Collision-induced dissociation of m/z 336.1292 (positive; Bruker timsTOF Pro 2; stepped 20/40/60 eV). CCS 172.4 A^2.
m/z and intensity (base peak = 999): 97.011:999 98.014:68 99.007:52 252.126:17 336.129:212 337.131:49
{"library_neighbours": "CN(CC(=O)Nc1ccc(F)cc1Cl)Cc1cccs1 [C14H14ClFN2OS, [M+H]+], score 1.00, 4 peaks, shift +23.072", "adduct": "[M+H]+", "neutral_mass": "335.1216", "formula": "C15H18FN5OS", "precursor_ion": "C15H19FN5OS+", "groups": "amide, tertiary amine, pyrrolidine, thiophene", "name": "3-amino-N-{[(2S,4S)-4-fluoro-1-[(thiophen-2-yl)methyl]pyrrolidin-2-yl]methyl}pyrazine-2-carboxamide", "smiles": "Nc1nccnc1C(=O)NCC1CC(F)CN1Cc1cccs1"}
